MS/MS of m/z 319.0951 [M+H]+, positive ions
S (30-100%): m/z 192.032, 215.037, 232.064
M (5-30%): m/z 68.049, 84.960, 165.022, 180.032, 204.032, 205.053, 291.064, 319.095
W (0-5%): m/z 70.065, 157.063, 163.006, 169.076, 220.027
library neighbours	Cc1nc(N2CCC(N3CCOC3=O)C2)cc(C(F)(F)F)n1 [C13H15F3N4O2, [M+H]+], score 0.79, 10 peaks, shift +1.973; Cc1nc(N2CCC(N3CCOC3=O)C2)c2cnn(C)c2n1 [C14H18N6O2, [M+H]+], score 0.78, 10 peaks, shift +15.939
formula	C15H15ClN4O2
precursor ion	C15H16ClN4O2+
groups	carbamate; benzene ring; pyrrolidine; pyrimidine; aryl chloride
smiles	O=C1OCCN1C1CCN(c2ncnc3ccc(Cl)cc23)C1
name	3-[1-(6-Chloroquinazolin-4-yl)pyrrolidin-3-yl]-1,3-oxazolidin-2-one
instrument	Orbitrap ID-X
collision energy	60% (normalized)
